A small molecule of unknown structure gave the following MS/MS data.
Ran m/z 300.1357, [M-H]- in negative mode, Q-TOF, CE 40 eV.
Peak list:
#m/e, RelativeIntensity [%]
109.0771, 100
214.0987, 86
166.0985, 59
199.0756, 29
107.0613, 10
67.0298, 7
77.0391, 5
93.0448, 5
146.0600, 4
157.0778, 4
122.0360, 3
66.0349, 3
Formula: C16H19N3O3
Groups: carboxylic acid, amide, benzene ring, pyrazole
Smiles: CC(C)n1ccc(C(=O)N(C)Cc2ccc(C(=O)O)cc2)n1
